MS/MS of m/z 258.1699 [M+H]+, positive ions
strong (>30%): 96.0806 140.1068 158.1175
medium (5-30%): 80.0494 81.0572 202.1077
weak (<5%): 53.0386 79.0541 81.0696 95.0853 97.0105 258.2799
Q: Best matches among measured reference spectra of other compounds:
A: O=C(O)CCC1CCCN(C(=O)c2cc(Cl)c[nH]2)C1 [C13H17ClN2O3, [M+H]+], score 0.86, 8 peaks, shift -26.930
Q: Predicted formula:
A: C13H23NO4
Q: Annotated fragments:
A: 158.1175 C8H16NO2+; 140.1068 C8H14NO+; 96.0806 C6H10N+
Q: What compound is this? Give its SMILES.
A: CC(C)(C)OC(=O)N1CCCC(CCC(=O)O)C1
Q: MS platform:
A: Orbitrap ID-X, MSn scans merged into one pseudo-MS2
Q: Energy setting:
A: merged NCE 20/30/40/60
